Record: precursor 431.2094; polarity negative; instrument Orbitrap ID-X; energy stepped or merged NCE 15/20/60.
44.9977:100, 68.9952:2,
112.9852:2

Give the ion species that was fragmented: [M+HCOO]-. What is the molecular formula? C24H26N4O. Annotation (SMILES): O=C(C1CC1c1ccc2ccccc2c1)N1CCn2c(nnc2C2CCCC2)C1. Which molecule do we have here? 3-cyclopentyl-7-[2-(naphthalen-2-yl)cyclopropanecarbonyl]-5H,6H,7H,8H-[1,2,4]triazolo[4,3-a]pyrazine.
